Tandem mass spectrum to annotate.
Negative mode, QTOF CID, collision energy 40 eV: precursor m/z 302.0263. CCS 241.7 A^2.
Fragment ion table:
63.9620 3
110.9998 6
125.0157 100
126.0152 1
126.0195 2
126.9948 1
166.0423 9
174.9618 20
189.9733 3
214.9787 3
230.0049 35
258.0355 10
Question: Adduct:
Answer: [M-H]-
Question: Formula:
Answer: C12H14ClNO4S
Question: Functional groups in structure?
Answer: carboxylic acid, sulfonamide, benzene ring, aryl chloride
Question: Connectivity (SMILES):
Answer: C1CCC1(C)NS(=O)(=O)c1cc(Cl)ccc1C(=O)O
Question: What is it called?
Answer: 4-chloro-2-[(1-methylcyclobutyl)sulfamoyl]benzoic acid
